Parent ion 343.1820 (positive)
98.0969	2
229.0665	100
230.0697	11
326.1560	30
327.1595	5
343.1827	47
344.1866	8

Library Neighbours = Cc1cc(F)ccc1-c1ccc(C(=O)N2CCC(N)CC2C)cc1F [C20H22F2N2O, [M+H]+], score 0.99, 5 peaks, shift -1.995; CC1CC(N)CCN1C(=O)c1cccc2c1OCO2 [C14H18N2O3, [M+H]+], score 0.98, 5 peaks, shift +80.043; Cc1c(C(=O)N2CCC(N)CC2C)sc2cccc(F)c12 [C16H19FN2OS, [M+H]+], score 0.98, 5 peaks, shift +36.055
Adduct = [M+H]+
Formula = C20H23FN2O2
Fragments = 326.1560 C20H21FNO2+; 229.0665 C14H10FO2+
Groups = amide; primary amine; benzene ring; piperidine; aryl fluoride
Smiles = CC1CC(N)CCN1C(=O)c1cccc(COc2cccc(F)c2)c1
Instrument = Bruker timsTOF Pro 2
Collision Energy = 20 eV
Ccs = 181.1
